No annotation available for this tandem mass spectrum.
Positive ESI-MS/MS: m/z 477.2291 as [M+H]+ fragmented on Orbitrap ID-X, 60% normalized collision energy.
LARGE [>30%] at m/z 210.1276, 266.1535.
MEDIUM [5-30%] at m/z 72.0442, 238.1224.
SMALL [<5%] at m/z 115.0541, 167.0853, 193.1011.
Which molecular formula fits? C29H33ClN2O2. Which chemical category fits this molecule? Benzene and substituted derivatives / Diphenylmethanes. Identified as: loperamide. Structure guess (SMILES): CN(C)C(=O)C(CCN1CCC(O)(c2ccc(Cl)cc2)CC1)(c1ccccc1)c1ccccc1.
